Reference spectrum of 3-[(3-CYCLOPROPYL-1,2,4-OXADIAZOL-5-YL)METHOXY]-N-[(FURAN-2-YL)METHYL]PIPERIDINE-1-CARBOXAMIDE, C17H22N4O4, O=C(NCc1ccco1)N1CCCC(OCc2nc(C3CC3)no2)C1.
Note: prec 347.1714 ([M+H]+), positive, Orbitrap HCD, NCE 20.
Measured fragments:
81.0332:999[C5H5O+] 224.1393:41[C11H18N3O2+] 250.1185:203[C12H16N3O3+] 279.1452:47[C13H19N4O3+] 304.1655:58 347.1708:46[C17H23N4O4+]
